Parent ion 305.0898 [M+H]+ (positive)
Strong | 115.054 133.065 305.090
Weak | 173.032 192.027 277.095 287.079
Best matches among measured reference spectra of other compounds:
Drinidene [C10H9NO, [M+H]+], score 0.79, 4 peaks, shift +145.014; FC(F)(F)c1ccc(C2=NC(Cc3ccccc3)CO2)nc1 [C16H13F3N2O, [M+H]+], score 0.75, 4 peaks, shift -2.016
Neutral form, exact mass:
304.0823
Possible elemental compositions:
C8H13ClF4N6 (-0.4 ppm), C16H11F3N2O (+0.6 ppm), C8H18F2N4O2S2 (-4.6 ppm); 30 CHNOPSFCl formulas within 5 ppm
What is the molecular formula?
C16H11F3N2O
For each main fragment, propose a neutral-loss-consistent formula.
277.095 C15H12F3N2+, 173.032 C7H4F3N2+, 133.065 C9H9O+, 115.054 C9H7+
Assigned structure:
c1cc(C(F)(F)F)cnc1C1=NC2c3ccccc3CC2O1
Instrument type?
Orbitrap ID-X
Energy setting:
NCE 20
